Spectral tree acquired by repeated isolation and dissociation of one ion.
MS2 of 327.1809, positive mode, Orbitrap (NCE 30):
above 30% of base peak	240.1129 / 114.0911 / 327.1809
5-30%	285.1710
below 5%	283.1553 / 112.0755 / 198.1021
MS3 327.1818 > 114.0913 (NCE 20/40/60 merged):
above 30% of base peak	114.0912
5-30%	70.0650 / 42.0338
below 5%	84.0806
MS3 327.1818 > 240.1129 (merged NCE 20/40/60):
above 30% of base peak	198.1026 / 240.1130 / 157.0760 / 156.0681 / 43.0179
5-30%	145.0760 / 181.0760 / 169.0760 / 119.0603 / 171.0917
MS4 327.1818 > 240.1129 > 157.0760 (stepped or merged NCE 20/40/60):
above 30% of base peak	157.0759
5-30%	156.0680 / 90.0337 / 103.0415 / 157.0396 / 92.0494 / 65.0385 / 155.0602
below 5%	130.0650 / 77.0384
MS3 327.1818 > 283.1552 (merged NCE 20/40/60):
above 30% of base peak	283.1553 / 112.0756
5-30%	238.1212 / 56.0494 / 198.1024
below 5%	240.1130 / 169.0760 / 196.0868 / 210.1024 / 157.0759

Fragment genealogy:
C18H23N4O2+ -(C12H11N3O)-> C6H12NO+
C18H23N4O2+ -(C4H9NO)-> C14H14N3O+
C18H23N4O2+ -(C2H4O)-> C16H19N4O+
Identify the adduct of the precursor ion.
[M+H]+
Which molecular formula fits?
C18H22N4O2
Write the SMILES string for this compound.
n12nc(C)c(C(C)=O)c1n(CCN1CCOCC1)c1ccccc12
